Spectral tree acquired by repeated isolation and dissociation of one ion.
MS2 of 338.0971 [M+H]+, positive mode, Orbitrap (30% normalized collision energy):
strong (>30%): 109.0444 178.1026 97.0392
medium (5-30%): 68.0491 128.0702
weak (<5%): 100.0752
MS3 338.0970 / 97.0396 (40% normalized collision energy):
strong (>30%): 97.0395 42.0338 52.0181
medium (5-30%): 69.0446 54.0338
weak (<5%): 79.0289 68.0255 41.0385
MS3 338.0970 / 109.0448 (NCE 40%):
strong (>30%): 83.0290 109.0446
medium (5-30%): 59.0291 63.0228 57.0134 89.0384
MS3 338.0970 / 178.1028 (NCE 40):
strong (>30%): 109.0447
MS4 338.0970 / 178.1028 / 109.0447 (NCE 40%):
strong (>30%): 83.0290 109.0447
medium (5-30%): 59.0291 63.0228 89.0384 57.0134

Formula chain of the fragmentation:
C15H17FN3O3S+, minus C11H12FNO2S gives C4H5N2O+
C15H17FN3O3S+, minus C8H11N3O3S gives C7H6F+
Which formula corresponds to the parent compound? C15H16FN3O3S
Q: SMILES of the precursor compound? O=S(=O)(Cc1cccc(F)c1)N1CCC(Oc2cccnn2)C1
